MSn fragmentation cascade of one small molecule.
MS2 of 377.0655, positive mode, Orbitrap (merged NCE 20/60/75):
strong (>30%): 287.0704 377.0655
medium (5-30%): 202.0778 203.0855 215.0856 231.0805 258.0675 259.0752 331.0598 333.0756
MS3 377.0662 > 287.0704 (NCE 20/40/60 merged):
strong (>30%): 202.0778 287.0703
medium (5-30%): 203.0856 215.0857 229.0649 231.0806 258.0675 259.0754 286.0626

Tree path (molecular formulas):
C21H13O7+ -(C2H2O4)-> C19H11O3+
1. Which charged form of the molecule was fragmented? [M+H]+
2. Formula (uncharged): C21H12O7
3. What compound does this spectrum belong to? 6-Carboxyfluorescein
4. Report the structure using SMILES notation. O=C(O)c1ccc2c(c1)C1(OC2=O)c2ccc(O)cc2Oc2cc(O)ccc21
